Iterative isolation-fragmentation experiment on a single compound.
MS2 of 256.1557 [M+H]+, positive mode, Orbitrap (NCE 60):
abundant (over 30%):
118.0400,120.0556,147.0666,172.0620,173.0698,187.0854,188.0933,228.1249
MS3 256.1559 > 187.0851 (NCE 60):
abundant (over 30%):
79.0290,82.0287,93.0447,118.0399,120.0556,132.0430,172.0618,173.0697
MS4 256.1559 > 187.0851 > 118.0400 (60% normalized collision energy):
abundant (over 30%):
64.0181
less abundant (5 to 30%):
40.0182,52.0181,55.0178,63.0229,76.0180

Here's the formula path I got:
C14H18N5+ -(C5H9)-> C9H9N5+
Assigned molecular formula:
C14H17N5
Structure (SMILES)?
Cc1nn(C)c2nc(NCC3CCC3)c(C#N)cc12
